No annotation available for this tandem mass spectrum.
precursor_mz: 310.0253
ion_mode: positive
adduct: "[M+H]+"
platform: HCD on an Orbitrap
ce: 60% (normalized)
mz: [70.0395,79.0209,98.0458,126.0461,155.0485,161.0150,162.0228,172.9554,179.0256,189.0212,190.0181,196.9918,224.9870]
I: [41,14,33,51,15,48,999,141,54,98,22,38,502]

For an [M+H]+ ion, the uncharged species has mass 310.0253 - 1.0073 = 309.0180 Da.
We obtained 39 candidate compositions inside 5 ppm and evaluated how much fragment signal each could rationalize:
C11H9ClN5O2P -0.7 ppm, 99%
C12H9Cl2N5O -1.3 ppm, 99%
C7H6ClF2N7O3 -2.7 ppm, 99%
C8H10ClFN5O3P -4.4 ppm, 99%
C10H7F4N3O2S -4.8 ppm, 92%
Equal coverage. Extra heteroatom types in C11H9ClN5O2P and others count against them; C12H9Cl2N5O stands (-1.3 ppm, RDBE 10).
Assigned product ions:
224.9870 C11H7Cl2O+, loss of CH3N5
196.9918 C10H7Cl2+, loss of C2H3N5O
179.0256 C10H8ClO+, loss of C2H2ClN5
162.0228 C10H7Cl+, loss of C2H3ClN5O
161.0150 C10H6Cl+, loss of C2H4ClN5O
Formula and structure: C12H9Cl2N5O; Clc1ccc(Cl)c(-c2ccc(CNc3nn[nH]n3)o2)c1
